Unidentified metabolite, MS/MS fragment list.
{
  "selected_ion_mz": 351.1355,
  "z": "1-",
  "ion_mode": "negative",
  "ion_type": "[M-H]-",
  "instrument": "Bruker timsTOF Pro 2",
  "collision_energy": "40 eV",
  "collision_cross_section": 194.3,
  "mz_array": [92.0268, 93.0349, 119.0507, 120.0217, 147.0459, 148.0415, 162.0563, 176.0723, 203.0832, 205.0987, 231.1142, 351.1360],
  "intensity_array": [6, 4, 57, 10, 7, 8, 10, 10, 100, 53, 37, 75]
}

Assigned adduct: [M-H]-. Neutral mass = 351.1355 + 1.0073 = 352.1428 Da.
Of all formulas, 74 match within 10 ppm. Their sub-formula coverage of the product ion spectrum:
C13H20N8O2S -0.6 ppm, 100%
C20H20N2O4 +1.3 ppm, 100%
C17H21FN2O5 -1.9 ppm, 100%
Fragment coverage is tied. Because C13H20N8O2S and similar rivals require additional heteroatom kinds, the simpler C20H20N2O4 is chosen (+1.3 ppm; RDBE 12).
What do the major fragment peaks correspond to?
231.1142 C13H15N2O2-, loss of C7H4O2
205.0987 C11H13N2O2-, loss of C9H6O2
203.0832 C11H11N2O2-, loss of C9H8O2
176.0723 C10H10NO2-, loss of C10H9NO2
162.0563 C9H8NO2-, loss of C11H11NO2
120.0217 C7H4O2-, loss of C13H15N2O2
119.0507 C8H7O-, loss of C12H12N2O3
With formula C20H20N2O4, the structure that explains the spectrum is O=C(c1ccc(O)cc1)N1CCN(C(=O)C2COc3ccccc32)CC1.
